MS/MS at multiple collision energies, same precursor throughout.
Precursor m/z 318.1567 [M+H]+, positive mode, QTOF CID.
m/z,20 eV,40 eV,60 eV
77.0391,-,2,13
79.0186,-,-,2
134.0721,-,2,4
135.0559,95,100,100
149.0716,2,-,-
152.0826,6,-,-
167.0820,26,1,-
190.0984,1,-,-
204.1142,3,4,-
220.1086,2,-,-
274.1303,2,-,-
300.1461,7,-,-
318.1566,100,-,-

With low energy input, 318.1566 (C15H20N5O3+) is the prominent product ion; with high energy input, 135.0559 (C7H7N2O+) is.
Main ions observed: 167.0820 C8H11N2O2+; 135.0559 C7H7N2O+. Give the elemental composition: C15H19N5O3. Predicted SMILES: Cn1cc(OC2COCC2NC(=O)c2cc3n(n2)CCC3)cn1.
